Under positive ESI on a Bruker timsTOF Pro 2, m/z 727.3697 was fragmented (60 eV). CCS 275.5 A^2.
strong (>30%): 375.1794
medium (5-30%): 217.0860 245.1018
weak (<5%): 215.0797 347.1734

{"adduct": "[2M+Na]+", "formula": "C20H24N4O2", "precursor_ion": "C40H48N8NaO4+", "smiles": "O=C(c1cn(C2CCOC2)nn1)N(C1CC1)C1CCCc2ccccc21"}
